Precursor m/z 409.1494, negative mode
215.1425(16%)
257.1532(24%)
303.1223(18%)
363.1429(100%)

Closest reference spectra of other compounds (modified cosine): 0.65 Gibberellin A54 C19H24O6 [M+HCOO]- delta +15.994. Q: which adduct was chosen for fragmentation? [M+HCOO]-. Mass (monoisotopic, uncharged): 364.1522. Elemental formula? C19H24O7. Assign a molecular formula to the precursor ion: C20H25O9-. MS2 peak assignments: 363.1429 C19H23O7-, 303.1223 C17H19O5-, 257.1532 C17H21O2-. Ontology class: Prenol lipids / Diterpenoids. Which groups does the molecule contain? carboxylic acid, lactone, alcohol. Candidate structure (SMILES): C=C1CC23CC1CCC2C12OC(=O)C(C)(C(O)C(O)C1O)C2C3C(=O)O. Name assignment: Gibberellin A79. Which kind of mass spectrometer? Orbitrap ID-X. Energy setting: stepped or merged NCE 20/30/60.
